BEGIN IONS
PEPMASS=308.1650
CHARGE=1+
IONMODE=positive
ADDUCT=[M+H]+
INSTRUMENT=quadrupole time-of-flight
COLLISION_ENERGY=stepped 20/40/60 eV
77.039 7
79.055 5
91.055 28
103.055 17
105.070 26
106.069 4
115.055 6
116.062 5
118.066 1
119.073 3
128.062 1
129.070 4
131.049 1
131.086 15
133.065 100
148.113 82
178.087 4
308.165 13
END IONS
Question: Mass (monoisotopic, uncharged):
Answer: 307.1572
Question: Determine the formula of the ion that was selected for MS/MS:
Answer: C20H22NO2+
Question: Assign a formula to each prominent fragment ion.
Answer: 148.113 C10H14N+; 133.065 C9H9O+; 105.070 C8H9+; 103.055 C8H7+; 91.055 C7H7+
Question: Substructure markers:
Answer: 91.055 = benzyl/tropylium, 77.039 = phenyl
Question: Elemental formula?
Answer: C20H21NO2
Question: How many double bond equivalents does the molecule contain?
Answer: 11
Question: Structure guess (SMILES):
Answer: O=C(NCC1(c2ccccc2)CC1)C1CCc2cccc(O)c21
Question: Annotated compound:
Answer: 7-hydroxy-N-[(1-phenylcyclopropyl)methyl]-2,3-dihydro-1H-indene-1-carboxamide
